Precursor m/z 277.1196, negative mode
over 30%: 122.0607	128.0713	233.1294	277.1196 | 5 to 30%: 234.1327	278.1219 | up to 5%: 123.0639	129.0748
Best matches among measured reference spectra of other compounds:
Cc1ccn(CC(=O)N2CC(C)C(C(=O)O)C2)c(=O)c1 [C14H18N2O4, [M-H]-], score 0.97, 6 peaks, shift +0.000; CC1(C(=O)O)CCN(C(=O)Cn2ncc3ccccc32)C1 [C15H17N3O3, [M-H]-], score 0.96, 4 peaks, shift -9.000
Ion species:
[M-H]-
Neutral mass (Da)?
278.1267
Possible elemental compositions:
C14H18N2O4 (+0.8 ppm), C7H15F5N6 (-3.4 ppm), C13H23ClO4 (-5.8 ppm), C12H23FN2S2 (-6.4 ppm), C14H21ClF2O (+7.1 ppm); 19 CHNOPSFCl formulas within 10 ppm
Formula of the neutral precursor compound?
C14H18N2O4
Q: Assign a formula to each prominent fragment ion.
233.1294 C13H17N2O2-; 128.0713 C6H10NO2-; 122.0607 C7H8NO-
Assigned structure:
Cc1cccn(CC(=O)N2CCCC(C(=O)O)C2)c1=O
Instrument:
Bruker timsTOF Pro 2
Energy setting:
20 eV
Collision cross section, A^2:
177.4
